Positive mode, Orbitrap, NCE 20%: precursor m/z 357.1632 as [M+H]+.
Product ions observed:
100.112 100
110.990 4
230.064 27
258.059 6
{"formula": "C20H24N2O2S", "smiles": "CC(C)C1CN(C(=O)C(Cc2ccccc2)NC(=O)c2cccs2)C1"}
